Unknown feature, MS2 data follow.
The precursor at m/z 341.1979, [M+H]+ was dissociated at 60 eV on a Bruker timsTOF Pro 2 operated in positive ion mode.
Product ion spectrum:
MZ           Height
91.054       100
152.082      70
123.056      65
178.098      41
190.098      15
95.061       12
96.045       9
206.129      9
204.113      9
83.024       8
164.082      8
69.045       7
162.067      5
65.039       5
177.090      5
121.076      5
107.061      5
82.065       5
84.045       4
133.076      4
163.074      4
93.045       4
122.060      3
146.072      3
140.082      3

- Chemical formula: C19H24N4O2
- Suggested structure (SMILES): c1(N2CCC(C(=O)NCc3ccccc3)CC2)nc(C)cc(OC)n1
